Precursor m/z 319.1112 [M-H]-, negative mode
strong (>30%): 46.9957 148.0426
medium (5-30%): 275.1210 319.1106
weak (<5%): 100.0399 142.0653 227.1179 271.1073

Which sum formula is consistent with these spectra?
C16H20N2O3S
What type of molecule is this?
Organic acids and derivatives > Carboxylic acids and derivatives
Groups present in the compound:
carboxylic acid; amide; thioether; benzene ring; indole
Candidate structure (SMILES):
CSCCC(NC(=O)Cc1c(C)[nH]c2ccccc12)C(=O)O
Instrument:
Orbitrap ID-X, MSn scans merged into one pseudo-MS2
Which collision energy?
stepped or merged NCE 20/30/40/60
